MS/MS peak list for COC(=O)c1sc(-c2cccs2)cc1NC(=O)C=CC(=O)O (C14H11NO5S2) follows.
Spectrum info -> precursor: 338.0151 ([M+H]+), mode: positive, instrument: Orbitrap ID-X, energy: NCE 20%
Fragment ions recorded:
strong (>30%): 207.9883 287.9783
medium (5-30%): 99.0074 240.0147 259.9581 305.9888
weak (<5%): 215.9685
